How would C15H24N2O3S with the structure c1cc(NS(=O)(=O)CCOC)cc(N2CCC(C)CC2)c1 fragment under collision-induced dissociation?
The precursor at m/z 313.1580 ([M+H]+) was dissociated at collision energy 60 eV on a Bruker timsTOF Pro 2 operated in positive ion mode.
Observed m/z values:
m/z | rel_int | label
:--- | :--- | :---
120.0687 | 1.00 | C7H8N2+
93.0577 | 0.70 | C6H7N+
121.0762 | 0.35 | C7H9N2+
190.1468 | 0.30 | C12H18N2+
133.0766 | 0.18 | C8H9N2+
106.0655 | 0.16 | C7H8N+
119.0608 | 0.15 | C7H7N2+
147.0923 | 0.12 | C9H11N2+
108.0685 | 0.12 | C6H8N2+
80.0500 | 0.09 | C5H6N+
134.0970 | 0.09 | C9H12N+
92.0500 | 0.08 | C6H6N+
66.0467 | 0.07 | C5H6+
189.1394 | 0.07 | C12H17N2+
95.0728 | 0.07 | 
132.0688 | 0.06 | C8H8N2+
81.0575 | 0.06 | C5H7N+
148.1124 | 0.05 | C10H14N+
161.1077 | 0.05 | C10H13N2+
135.0963 | 0.05 | 
Ion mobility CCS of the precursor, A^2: 177.4
